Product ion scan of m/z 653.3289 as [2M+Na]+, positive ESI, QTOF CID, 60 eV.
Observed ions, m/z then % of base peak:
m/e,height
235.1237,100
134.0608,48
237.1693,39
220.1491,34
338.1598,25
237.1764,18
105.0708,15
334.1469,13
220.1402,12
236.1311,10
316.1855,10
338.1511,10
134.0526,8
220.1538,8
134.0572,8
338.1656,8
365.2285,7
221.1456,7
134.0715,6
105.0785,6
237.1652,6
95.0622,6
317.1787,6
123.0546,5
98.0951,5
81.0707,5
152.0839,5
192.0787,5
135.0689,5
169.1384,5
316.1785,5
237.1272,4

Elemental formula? C16H21N5O2
Precursor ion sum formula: C32H42N10NaO4+
Give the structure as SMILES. CCn1cnnc1C1CN(C(=O)c2ccc(C)nc2C)CCO1
